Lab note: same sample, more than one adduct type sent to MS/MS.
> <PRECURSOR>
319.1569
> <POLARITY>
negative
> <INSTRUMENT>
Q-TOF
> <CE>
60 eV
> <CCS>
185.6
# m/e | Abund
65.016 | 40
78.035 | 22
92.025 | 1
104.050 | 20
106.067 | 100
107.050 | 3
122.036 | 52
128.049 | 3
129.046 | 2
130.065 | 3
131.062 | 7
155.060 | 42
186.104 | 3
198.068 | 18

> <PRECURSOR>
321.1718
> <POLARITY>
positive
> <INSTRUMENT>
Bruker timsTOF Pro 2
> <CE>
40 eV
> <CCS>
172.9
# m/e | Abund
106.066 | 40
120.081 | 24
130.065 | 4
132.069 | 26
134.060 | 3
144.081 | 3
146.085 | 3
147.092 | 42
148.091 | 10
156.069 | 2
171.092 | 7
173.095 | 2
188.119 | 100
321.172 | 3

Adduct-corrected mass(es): 320.1642 from 319.1569 as [M-H]-; 320.1645 from 321.1718 as [M+H]+.
1. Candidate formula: C19H20N4O
2. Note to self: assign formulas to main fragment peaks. from the [M-H]- precursor, 155.060 C10H7N2-; 122.036 C5H4N3O-; 106.067 C7H8N-; 104.050 C7H6N-; 78.035 C5H4N-
3. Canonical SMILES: Cc1ccc(-n2nc(C)cc2NC(=O)CCc2ccncc2)cc1
